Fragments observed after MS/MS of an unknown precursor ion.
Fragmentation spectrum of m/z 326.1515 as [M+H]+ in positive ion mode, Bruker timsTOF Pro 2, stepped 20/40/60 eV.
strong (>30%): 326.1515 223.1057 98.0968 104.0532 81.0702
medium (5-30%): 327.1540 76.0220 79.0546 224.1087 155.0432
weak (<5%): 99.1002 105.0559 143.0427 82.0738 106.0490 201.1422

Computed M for [M+H]+: 326.1515 - 1.0073 = 325.1442
Taking C13H22F3N3OS from the 36 candidates at 10 ppm (+2.0 ppm error, RDBE 3).
Proposed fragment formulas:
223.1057 C9H14F3N2O+, loss of C4H9NS
104.0532 C4H10NS+, loss of C9H13F3N2O
98.0968 C6H12N+, loss of C7H11F3N2OS
81.0702 C6H9+, loss of C7H14F3N3OS
76.0220 C2H6NS+, loss of C11H17F3N2O
Cleaved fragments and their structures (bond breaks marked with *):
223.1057 *C1(CNC(=O)NCC(F)(F)F)CCCC1
104.0532 *N1CCSCC1
98.0968 *NCC1(*)CCCC1
81.0702 *CC1(*)CCCC1
Hence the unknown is O=C(NCC(F)(F)F)NCC1(N2CCSCC2)CCCC1, corresponding to C13H22F3N3OS.
